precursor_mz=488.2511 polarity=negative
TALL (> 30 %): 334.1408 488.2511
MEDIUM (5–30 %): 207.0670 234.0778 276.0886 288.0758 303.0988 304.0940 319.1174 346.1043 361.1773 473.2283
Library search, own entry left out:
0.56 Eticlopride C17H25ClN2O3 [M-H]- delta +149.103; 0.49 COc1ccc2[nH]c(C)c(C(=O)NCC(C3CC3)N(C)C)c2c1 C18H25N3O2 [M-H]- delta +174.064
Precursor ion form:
[M-H]-
Exact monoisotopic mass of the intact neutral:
489.2601
Candidate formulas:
C24H43NO5S2 (+0.2 ppm), C21H39ClF3N3O4 (+0.5 ppm), C25H39N5OS2 (-2.5 ppm), C25H31N9O2 (-3.5 ppm); 73 CHNOPSFCl formulas within 5 ppm
Molecular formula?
C25H31N9O2
PRECURSOR_FORMULA:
C25H30N9O2-
Which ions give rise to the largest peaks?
473.2283 C24H27N9O2-; 346.1043 C17H12N7O2-; 334.1408 C17H16N7O-; 303.0988 C16H11N6O-; 234.0778 C13H8N5-
Q: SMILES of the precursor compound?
COc1nn(C)cc1Nc1nccc(-c2c[nH]c3c(NC(=O)C(C)N4CCN(C)CC4)cccc23)n1
Can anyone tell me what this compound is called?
golidocitinib
Instrument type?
Orbitrap ID-X, MSn scans merged into one pseudo-MS2
Collision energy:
merged NCE 20/40/45/60
